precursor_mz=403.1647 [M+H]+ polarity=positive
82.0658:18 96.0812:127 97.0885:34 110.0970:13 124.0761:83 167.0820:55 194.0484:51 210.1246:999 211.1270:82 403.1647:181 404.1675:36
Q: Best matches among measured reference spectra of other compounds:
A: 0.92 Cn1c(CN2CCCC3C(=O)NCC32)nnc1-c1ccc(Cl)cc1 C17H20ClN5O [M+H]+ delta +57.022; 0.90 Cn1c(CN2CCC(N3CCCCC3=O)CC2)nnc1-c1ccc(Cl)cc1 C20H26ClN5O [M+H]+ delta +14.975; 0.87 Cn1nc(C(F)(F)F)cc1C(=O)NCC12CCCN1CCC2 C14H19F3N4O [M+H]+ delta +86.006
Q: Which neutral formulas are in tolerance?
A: C16H26N4O6S (+0.3 ppm), C19H23ClN6O2 (+0.8 ppm), C17H24F6N2S (+2.4 ppm), C17H30F3O3PS (-7.7 ppm); 133 CHNOPSFCl formulas within 10 ppm
Q: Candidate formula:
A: C19H23ClN6O2
Q: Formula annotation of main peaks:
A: 210.1246 C10H16N3O2+; 194.0484 C9H9ClN3+; 167.0820 C8H11N2O2+; 124.0761 C7H10NO+; 96.0812 C6H10N+
Q: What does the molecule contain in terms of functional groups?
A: imide, tertiary amine, urea, benzene ring, piperidine, aryl chloride
Q: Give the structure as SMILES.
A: Cn1c(CN2CCC(C3(C)NC(=O)NC3=O)CC2)nnc1-c1ccc(Cl)cc1
Q: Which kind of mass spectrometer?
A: Bruker timsTOF Pro 2
Q: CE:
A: 20/40/60 eV combined
Q: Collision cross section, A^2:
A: 202.7
